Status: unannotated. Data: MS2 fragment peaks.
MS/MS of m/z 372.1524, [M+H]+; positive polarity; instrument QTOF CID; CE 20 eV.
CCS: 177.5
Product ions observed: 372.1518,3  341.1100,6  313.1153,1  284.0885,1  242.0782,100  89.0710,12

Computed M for [M+H]+: 372.1524 - 1.0073 = 371.1451
Formula: C20H19F2N3O2, +1.6 ppm, RDBE 12 (one of 82 candidates at 10 ppm).
Explained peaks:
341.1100 C19H15F2N2O2+, loss of methylamine (CH5N)
242.0782 C15H10F2N+, loss of C5H10N2O2
89.0710 C3H9N2O+, loss of C17H11F2NO
Which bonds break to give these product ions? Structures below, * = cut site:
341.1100 *C(=O)CNC(=O)CCc1c(-c2ccc(F)cc2)[nH]c2ccc(F)cc12
242.0782 *Cc1c(-c2ccc(F)cc2)[nH]c2ccc(F)cc12
89.0710 *NCC(=O)NC
The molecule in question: 3-[5-fluoro-2-(4-fluorophenyl)-1H-indol-3-yl]-N-[(methylcarbamoyl)methyl]propanamide (C20H19F2N3O2), SMILES CNC(=O)CNC(=O)CCc1c(-c2ccc(F)cc2)[nH]c2ccc(F)cc12.
Heads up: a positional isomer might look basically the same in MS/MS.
